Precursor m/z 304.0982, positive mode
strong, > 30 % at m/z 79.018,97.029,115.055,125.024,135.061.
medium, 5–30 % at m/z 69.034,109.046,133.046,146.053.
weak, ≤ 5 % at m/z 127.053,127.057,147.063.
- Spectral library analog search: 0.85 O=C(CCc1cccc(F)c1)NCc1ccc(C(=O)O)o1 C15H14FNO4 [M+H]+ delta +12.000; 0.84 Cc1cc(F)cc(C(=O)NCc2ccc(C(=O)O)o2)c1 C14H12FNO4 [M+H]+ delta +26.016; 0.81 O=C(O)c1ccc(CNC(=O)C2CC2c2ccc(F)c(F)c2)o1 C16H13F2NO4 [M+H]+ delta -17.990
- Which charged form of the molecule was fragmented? [M+H]+
- Proposed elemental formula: C16H14FNO4
- Note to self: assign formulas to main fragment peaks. 135.061 C9H8F+; 125.024 C6H5O3+; 115.055 C9H7+; 97.029 C5H5O2+; 79.018 C5H3O+
- Indicative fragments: 109.046 = fluorobenzyl
- Resolved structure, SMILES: O=C(O)c1ccc(CNC(=O)C2CCc3cc(F)ccc32)o1
- Instrument: Bruker timsTOF Pro 2
- Energy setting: 60 eV
- Collision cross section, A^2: 168.3
